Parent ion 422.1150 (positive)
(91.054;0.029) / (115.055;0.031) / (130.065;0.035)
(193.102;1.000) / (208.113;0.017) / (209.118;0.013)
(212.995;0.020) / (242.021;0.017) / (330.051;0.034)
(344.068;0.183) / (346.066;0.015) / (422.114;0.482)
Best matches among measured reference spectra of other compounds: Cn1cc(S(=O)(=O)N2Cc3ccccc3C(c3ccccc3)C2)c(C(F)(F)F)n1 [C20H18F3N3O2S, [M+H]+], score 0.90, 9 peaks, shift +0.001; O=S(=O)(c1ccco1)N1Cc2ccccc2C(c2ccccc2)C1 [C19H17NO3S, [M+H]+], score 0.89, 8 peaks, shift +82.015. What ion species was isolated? [M+H]+. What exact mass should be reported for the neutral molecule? 421.1072. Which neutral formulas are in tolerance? C20H18F3N3O2S (+1.3 ppm), C12H25FN3O8PS (-1.6 ppm), C19H18ClF2N5O2 (-9.5 ppm); 209 CHNOPSFCl formulas within 10 ppm. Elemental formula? C20H18F3N3O2S. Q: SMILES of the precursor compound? O=S(=O)(c1cnn(CC(F)(F)F)c1)N1Cc2ccccc2C(c2ccccc2)C1. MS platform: Bruker timsTOF Pro 2. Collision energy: 20 eV. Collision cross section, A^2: 183.5.
